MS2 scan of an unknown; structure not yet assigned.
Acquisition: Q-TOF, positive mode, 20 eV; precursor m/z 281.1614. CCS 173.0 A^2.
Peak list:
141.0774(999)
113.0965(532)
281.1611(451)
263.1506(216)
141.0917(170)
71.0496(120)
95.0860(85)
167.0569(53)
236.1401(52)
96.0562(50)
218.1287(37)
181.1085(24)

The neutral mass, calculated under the [M+H]+ assumption, is 281.1614 - 1.0073 = 280.1541 Da.
Formula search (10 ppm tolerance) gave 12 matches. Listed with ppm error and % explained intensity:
C10H21FN4O4 -2.0 ppm, 52%
C13H20N4O3 +2.1 ppm, 100%
C11H25N2O4P -3.8 ppm, 52%
C8H21ClN8O +5.1 ppm, 45%
Chosen: C13H20N4O3. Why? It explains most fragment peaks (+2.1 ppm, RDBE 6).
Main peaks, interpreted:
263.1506 C13H19N4O2+, loss of water (H2O)
167.0569 C6H7N4O2+, loss of C7H14O
141.0917 C8H13O2+, loss of C5H8N4O
141.0774 C5H9N4O+, loss of C8H12O2
113.0965 C7H13O+, loss of C6H8N4O2
95.0860 C7H11+, loss of C6H10N4O3
71.0496 C4H7O+, loss of C9H14N4O2
Identified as C1(CC)OCCCC1C(=O)Nc1cnn(CC(N)=O)c1 (molecular formula C13H20N4O3).
